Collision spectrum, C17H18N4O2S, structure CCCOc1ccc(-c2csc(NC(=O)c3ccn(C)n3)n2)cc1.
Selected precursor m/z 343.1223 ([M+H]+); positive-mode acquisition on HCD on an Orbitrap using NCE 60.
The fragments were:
54.0336 | 4; 109.0393 | 100 [C5H5N2O+]; 127.0499 | 91; 176.0165 | 5 [C9H6NOS+]; 186.0121 | 2
